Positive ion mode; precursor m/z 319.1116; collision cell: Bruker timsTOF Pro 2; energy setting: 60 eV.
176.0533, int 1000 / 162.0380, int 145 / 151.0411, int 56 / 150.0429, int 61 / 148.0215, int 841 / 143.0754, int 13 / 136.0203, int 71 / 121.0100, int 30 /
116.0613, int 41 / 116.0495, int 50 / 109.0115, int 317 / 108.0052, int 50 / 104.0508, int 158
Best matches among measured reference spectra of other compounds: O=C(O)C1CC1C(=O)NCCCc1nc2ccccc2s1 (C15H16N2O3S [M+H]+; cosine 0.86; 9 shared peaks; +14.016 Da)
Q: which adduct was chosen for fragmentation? [M+H]+
Monoisotopic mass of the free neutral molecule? 318.1038
Give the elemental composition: C16H18N2O3S
What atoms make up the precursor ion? C16H19N2O3S+
What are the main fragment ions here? 176.0533 C10H10NS+; 148.0215 C8H6NS+; 104.0508 C7H6N+
Identify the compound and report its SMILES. O=C(O)C1CCCN1C(=O)CCCc1nc2ccccc2s1
Which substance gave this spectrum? (2R)-1-[4-(1,3-benzothiazol-2-yl)butanoyl]pyrrolidine-2-carboxylic acid
